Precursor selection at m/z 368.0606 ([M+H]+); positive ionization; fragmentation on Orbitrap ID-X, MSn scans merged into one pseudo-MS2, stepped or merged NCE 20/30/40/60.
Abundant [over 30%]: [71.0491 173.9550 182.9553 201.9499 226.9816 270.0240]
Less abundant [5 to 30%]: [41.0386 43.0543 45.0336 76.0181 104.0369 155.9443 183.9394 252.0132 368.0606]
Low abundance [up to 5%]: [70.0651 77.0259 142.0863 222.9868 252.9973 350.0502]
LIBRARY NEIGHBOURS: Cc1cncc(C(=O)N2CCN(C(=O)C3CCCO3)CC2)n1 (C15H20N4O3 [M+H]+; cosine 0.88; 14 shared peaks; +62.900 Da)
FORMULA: C15H18BrN3O3
SMILES: O=C(c1ccc(Br)cn1)N1CCN(C(=O)C2CCCO2)CC1
